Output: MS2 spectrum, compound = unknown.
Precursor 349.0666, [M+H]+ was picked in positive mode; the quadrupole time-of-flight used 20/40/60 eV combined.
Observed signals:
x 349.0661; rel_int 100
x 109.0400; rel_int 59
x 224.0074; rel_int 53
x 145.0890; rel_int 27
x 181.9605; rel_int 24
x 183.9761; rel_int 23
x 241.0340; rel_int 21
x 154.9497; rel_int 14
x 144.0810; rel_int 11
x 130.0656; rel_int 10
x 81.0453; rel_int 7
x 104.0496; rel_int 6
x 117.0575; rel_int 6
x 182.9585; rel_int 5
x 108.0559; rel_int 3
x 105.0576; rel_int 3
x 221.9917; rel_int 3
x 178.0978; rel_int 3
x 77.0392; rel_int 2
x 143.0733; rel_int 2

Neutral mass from [M+H]+: 349.0666 - 1.0073 = 348.0593 Da.
Allowing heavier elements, C15H17BrN4O fits at +2.2 ppm (RDBE 9).
Fragment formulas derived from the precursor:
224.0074 C10H11BrN+, loss of C5H7N3O
183.9761 C7H7BrN+, loss of C8H11N3O
181.9605 C7H5BrN+, loss of C8H13N3O
145.0890 C10H11N+, loss of C5H7BrN3O
109.0400 C5H5N2O+, loss of C10H13BrN2
Structural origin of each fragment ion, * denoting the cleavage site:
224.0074 *C1CCN(c2ccccc2Br)C1
145.0890 *c1ccccc1N1CCC(*)C1
109.0400 *C(=O)c1c[nH]c(C)n1
Formula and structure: C15H17BrN4O; c1cccc(N2CCC(NC(=O)c3c[nH]c(C)n3)C2)c1Br
